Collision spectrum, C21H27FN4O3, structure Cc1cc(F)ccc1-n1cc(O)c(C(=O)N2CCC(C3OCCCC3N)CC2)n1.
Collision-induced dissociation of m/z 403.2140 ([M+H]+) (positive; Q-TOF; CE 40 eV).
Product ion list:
mz,intensity,formula
71.0491,72,C4H7O+
82.0649,144,C5H8N+
98.0964,39,C6H12N+
125.0966,26,C8H13O+
136.0559,21,
137.0964,24,C9H13O+
140.1073,23,C8H14NO+
150.1282,23,C10H16N+
168.1389,877,C10H18NO+
185.1654,402,C10H21N2O+
219.0571,999,C11H8FN2O2+
236.0822,61,C14H10N3O+
248.0827,24,C12H11FN3O2+
316.1459,29,C17H19FN3O2+
403.2136,51,C21H28FN4O3+
CCS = 202.3
